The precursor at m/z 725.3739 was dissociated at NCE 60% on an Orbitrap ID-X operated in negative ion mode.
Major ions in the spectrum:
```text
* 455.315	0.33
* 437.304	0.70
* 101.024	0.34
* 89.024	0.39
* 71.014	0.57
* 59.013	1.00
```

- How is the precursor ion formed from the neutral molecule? [M+HCOO]-
- What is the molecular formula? C36H56O12
- Any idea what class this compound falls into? Lipids and lipid-like molecules > Prenol lipids > Triterpenoids
- Which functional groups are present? carboxylic acid, ester, alcohol, glycoside
- Deduced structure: CC1(C)CCC2(C(=O)OC3OC(CO)C(O)C(O)C3O)CCC3(C)C(=CCC4C5(C)CC(O)C(O)C(C)(C(=O)O)C5CCC43C)C2C1O
- What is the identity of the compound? Bartogenic acid 28-O-b-D-glucopyranosyl
